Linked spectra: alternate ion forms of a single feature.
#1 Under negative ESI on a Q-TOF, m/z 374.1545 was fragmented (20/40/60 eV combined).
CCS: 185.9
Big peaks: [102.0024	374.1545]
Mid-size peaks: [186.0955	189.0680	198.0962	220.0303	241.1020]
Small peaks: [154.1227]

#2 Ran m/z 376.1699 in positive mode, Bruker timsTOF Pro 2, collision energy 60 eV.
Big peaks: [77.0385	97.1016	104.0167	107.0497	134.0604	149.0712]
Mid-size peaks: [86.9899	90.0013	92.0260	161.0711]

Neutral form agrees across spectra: 375.1618 from 374.1545 as [M-H]-; 375.1626 from 376.1699 as [M+H]+.
Q: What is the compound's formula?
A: C19H25N3O3S
Q: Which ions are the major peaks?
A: from the [M+H]+ precursor, 149.0712 C8H9N2O+, 107.0497 C7H7O+, 104.0167 C3H6NOS+, 97.1016 C7H13+, 77.0385 C6H5+
Q: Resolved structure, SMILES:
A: COc1cccc(-c2noc(CSCC(=O)NC3CCCCC3C)n2)c1
Q: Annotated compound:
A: 2-({[3-(3-methoxyphenyl)-1,2,4-oxadiazol-5-yl]methyl}sulfanyl)-N-(2-methylcyclohexyl)acetamide
